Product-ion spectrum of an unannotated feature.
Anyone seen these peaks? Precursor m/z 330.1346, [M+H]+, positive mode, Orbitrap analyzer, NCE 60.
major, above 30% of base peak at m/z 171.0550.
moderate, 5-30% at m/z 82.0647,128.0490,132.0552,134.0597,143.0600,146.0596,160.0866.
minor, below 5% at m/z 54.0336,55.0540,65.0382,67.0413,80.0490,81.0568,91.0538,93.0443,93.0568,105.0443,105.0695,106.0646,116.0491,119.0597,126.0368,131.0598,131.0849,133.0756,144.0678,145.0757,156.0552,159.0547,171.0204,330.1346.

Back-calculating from [M+H]+, 330.1346 - 1.0073 yields a neutral mass of 329.1273 Da.
The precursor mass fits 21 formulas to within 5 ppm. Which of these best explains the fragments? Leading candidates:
C19H15N5O -1.0 ppm, 99%
C11H17ClFN9 -1.9 ppm, 90%
C13H20ClF4N3 -2.6 ppm, 56%
C9H21FN5O5P +2.7 ppm, 58%
C16H16FN5O2 -4.5 ppm, 99%
Result: C19H15N5O (-1.0 ppm, RDBE 15). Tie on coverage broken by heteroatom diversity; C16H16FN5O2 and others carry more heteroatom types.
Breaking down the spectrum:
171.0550 C10H7N2O+, loss of C9H9N3
160.0866 C9H10N3+, loss of C10H6N2O
144.0678 C9H8N2+, loss of C10H8N3O
143.0600 C9H7N2+, loss of C10H9N3O
132.0552 C7H6N3+, loss of C12H10N2O
128.0490 C9H6N+, loss of C10H10N4O
Likely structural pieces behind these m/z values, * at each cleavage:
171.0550 *C(=O)Nc1cccc2ncccc12
160.0866 *c1ccc2nc(C3CC3)cn2n1
144.0678 *Nc1cccc2ncccc12
143.0600 *Nc1cccc2ncccc12
Candidate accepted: O=C(Nc1cccc2ncccc12)c1ccc2nc(C3CC3)cn2n1, C19H15N5O.
